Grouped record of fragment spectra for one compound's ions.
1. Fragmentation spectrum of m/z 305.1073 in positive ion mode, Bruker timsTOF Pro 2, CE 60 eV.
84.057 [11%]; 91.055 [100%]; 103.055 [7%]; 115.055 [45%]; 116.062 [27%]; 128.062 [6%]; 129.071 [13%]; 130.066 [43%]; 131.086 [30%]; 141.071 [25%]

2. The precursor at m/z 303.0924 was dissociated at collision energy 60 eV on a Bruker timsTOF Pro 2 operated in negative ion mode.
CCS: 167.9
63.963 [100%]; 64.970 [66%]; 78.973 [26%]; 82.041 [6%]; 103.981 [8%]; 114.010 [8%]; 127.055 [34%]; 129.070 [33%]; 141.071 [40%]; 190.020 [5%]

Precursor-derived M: 304.1000 from 305.1073 as [M+H]+, 304.0997 from 303.0924 as [M-H]-.
Composition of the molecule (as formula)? C14H16N4O2S. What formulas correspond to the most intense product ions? from the [M-H]- precursor, 141.071 C11H9-; 129.070 C10H9-; 127.055 C10H7-; 64.970 HO2S-; 63.963 O2S-. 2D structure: Cn1nncc1S(=O)(=O)NC1C2CCc3ccccc3C21.
